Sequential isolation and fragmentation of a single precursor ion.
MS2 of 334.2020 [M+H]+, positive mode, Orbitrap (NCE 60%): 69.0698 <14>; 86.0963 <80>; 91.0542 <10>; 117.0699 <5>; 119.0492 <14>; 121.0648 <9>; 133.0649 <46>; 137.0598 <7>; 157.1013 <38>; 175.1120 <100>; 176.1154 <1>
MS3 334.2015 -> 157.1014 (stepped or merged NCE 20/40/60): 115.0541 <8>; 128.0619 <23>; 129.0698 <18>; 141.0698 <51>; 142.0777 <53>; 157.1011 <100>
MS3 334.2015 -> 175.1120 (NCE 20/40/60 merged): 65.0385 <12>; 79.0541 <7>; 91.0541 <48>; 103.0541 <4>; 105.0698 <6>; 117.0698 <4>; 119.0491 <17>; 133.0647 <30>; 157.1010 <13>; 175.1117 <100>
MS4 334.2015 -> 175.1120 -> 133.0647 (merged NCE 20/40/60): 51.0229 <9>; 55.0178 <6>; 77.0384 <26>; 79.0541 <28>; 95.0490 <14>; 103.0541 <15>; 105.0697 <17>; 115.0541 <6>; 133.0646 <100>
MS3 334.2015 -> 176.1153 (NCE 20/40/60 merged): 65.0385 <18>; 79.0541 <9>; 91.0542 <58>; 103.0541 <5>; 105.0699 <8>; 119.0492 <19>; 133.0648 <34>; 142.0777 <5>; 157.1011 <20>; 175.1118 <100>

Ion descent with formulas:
C19H28NO4+ -(C7H15NO4)-> C12H13+
C19H28NO4+ -(C7H13NO3)-> C12H15O+ -(C3H6)-> C9H9O+
FORMULA	C19H27NO4
CLASS	Organic acids and derivatives > Carboxylic acids and derivatives
SMILES	CCC(C)C(NC(=O)Cc1ccc2c(c1)CCC(C)(C)O2)C(=O)O
